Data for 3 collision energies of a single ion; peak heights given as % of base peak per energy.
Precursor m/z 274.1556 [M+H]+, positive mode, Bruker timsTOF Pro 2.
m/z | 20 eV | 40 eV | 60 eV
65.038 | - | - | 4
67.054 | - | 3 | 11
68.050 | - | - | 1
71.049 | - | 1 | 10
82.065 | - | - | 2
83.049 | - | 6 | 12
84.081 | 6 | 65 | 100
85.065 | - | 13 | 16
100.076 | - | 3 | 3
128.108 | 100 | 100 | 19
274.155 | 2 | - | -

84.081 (C5H10N+) becomes the base peak at high energy, while 128.108 (C7H14NO+) holds that role at low energy.
fragments	128.108 C7H14NO+, 85.065 C5H9O+, 84.081 C5H10N+, 83.049 C5H7O+, 71.049 C4H7O+, 67.054 C5H7+
formula	C15H19N3O2
smiles	CN(Cc1nnc(-c2ccccc2)o1)CC1CCCO1
